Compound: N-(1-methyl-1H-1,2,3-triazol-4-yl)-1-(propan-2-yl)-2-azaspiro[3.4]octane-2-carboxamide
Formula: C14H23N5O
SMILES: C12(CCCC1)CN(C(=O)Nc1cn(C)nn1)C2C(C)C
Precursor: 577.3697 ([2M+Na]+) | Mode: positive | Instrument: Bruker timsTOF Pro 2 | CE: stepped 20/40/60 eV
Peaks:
strong (>30%): 300.1796
medium (5-30%): 147.0287
weak (<5%): 176.1408 245.1630
Ion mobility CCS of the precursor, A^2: 253.6
